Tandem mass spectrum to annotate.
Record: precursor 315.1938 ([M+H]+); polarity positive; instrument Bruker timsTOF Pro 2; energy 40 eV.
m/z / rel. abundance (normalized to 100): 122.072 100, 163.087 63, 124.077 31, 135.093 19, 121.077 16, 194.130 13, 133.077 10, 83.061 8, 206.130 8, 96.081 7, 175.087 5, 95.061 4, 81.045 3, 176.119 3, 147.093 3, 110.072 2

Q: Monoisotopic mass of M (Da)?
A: 314.1855
Q: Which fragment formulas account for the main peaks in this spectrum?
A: 163.087 C9H11N2O+, 135.093 C8H11N2+, 124.077 C7H10NO+, 122.072 C6H8N3+, 121.077 C7H9N2+
Q: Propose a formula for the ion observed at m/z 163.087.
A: C9H11N2O+
Q: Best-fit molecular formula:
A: C16H22N6O
Q: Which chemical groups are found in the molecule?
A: lactam; aniline nitrogen; imidazole; pyrimidine
Q: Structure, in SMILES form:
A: Cc1nccc(NCC2CCC(=O)N(C)C2c2nccn2C)n1
